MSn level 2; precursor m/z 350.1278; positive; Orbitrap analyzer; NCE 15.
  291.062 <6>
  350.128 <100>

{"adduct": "[M+H]+", "candidate_formulas": "C12H23ClF3N3OS (+0.8 ppm), C15H19N5O3S (-1.0 ppm), C12H25F2NO4S2 (+3.5 ppm), C10H14F3N9O2 (-5.0 ppm); 38 CHNOPSFCl formulas within 5 ppm", "formula": "C15H19N5O3S"}
